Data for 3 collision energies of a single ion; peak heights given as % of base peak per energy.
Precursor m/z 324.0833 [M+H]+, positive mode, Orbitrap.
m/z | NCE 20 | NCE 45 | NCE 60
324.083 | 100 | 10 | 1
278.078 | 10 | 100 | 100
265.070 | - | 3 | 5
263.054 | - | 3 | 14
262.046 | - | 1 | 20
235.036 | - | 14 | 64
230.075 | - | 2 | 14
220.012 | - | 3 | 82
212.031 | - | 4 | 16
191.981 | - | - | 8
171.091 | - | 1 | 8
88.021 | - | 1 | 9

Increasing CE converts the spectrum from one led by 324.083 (C14H18N3O2S2+) to one led by 278.078 (C13H16N3S2+).
Interpreted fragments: 278.078 C13H16N3S2+, 262.046 C12H12N3S2+, 235.036 C11H11N2S2+, 230.075 C12H12N3S+, 220.012 C10H8N2S2+. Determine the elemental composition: C14H17N3O2S2. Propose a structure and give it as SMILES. CSc1nc(N(C)CC(=O)O)c2c3c(sc2n1)CCCC3.
